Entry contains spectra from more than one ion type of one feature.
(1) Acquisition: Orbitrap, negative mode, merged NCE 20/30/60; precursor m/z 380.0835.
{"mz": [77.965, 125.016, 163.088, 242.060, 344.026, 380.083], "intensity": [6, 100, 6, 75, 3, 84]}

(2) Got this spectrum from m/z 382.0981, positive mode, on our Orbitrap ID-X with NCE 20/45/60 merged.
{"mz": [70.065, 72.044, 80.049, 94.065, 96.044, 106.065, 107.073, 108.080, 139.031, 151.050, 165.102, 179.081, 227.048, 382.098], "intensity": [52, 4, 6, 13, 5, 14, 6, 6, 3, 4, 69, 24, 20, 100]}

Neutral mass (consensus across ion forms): 381.0908 from 380.0835 as [M-H]-, 381.0908 from 382.0981 as [M+H]+
Formula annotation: C17H20ClN3O3S. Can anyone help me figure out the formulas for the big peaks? from the [M-H]- precursor, 242.060 C9H12N3O3S-, 163.088 C9H11N2O-, 125.016 C7H6Cl-, 77.965 NO2S-. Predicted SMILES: CN1CCCn2cc(S(=O)(=O)NCCc3ccc(Cl)cc3)cc2C1=O. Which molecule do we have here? N-[2-(4-CHLOROPHENYL)ETHYL]-2-METHYL-1-OXO-1H,2H,3H,4H,5H-PYRROLO[1,2-A][1,4]DIAZEPINE-8-SULFONAMIDE.
